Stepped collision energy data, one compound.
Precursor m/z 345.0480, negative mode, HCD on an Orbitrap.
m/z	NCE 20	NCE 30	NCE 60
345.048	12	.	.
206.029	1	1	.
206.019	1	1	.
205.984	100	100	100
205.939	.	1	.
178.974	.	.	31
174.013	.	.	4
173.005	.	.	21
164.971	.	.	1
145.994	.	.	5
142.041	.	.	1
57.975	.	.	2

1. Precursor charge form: [M-H]-
2. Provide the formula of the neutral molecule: C15H14N4O2S2
3. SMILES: C=CC1OCCC1NC(=O)Nc1nc2ccc3scnc3c2s1
